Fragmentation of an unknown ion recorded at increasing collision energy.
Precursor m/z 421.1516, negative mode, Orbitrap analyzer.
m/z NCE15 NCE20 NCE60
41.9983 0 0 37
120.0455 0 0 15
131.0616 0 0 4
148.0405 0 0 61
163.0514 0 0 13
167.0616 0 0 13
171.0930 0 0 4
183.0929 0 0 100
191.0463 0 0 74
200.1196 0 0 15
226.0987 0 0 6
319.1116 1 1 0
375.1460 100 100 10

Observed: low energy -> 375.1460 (C21H19N4O3-) base peak; high energy -> 183.0929 (C12H11N2-) base peak.
1. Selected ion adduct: [M+HCOO]-
2. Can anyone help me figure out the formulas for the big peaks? 375.1460 C21H19N4O3-; 200.1196 C12H14N3-; 191.0463 C9H7N2O3-; 183.0929 C12H11N2-; 167.0616 C11H7N2-; 163.0514 C8H7N2O2-; 148.0405 C8H6NO2-; 120.0455 C7H6NO-
3. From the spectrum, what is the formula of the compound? C21H20N4O3
4. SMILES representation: c12ccccc1nc(C1CCCCN1C(=O)c1ccc3c(c1)NC(=O)CO3)[nH]2
